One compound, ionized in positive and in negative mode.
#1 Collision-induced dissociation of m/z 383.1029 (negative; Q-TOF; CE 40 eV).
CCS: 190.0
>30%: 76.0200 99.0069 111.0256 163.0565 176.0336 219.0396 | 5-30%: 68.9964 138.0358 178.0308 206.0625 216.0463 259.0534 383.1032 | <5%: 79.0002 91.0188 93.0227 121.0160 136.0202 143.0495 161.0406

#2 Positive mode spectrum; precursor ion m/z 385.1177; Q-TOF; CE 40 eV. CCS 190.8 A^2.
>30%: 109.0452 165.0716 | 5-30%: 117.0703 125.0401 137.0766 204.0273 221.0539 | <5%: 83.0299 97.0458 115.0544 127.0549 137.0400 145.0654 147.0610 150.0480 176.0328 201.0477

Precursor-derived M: 384.1102 from 383.1029 as [M-H]-, 384.1104 from 385.1177 as [M+H]+.
Formula	C18H16F4N2O3
Fragments	from the [M+H]+ precursor, 165.0716 C10H10FO+, 137.0766 C9H10F+, 125.0401 C7H6FO+, 117.0703 C9H9+, 109.0452 C7H6F+
Smiles	c1(F)ccc2c(c1)C(NC(=O)c1ccc(OCC(F)(F)F)nc1)CCCO2
